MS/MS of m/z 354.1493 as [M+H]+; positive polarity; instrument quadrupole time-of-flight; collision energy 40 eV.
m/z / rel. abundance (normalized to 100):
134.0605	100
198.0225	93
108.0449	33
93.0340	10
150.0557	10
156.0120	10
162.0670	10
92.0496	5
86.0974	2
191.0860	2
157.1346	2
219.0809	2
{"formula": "C16H23N3O4S", "smiles": "CC(=O)Nc1ccc(S(=O)(=O)N(C)CC(=O)N2CCCCC2)cc1"}
